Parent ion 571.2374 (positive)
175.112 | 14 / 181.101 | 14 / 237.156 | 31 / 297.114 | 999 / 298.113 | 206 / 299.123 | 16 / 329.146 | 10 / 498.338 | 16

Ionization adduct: [2M+Na]+. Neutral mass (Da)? 274.1230. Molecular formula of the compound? C14H15FN4O. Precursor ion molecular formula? C28H30F2N8NaO2+. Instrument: Bruker timsTOF Pro 2. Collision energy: 20/40/60 eV combined. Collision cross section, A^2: 231.2.
